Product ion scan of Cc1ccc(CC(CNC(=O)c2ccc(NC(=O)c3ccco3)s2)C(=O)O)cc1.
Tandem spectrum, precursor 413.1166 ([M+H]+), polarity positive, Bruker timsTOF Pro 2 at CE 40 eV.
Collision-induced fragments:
**30-100%** 95.0131 220.0066
**5-30%** 126.9853 222.0045
**0-5%** 131.0859
Ion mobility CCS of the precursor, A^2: 195.6
